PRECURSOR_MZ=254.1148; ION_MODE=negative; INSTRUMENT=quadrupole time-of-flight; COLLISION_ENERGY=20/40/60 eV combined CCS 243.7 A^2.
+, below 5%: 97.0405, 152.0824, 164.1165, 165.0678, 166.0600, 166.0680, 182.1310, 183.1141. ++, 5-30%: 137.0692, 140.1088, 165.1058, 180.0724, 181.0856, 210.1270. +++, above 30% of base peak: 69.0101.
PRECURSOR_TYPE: [M-H]-. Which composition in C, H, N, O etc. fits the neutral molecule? C11H17N3O4. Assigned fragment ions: 210.1270 C10H16N3O2-; 182.1310 C9H16N3O-; 152.0824 C7H10N3O-; 140.1088 C8H14NO-; 97.0405 C4H5N2O-; 69.0101 C2HN2O-. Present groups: carboxylic acid; amide. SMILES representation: CCC(CC)(C(=O)O)C(=O)NC(C)c1ncon1. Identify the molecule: 2-ethyl-2-{[1-(1,2,4-oxadiazol-3-yl)ethyl]carbamoyl}butanoic acid.
